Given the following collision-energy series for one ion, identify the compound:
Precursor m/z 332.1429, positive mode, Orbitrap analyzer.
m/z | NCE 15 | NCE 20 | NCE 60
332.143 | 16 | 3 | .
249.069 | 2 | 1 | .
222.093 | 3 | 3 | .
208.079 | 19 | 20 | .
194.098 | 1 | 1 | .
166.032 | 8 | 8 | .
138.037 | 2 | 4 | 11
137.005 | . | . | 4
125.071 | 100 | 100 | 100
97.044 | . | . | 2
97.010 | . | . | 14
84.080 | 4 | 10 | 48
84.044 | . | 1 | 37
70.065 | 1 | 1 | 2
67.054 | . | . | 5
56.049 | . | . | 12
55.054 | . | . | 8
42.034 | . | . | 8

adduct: [M+H]+
fragments: 208.079 C11H14NOS+; 138.037 C7H8NS+; 125.071 C6H9N2O+; 97.010 C5H5S+; 84.080 C5H10N+; 84.044 C4H6NO+; 56.049 C3H6N+
formula: C17H21N3O2S
smiles: Cc1cc(OC2CCN(C(=O)Cc3ccsc3)CC2)nc(C)n1
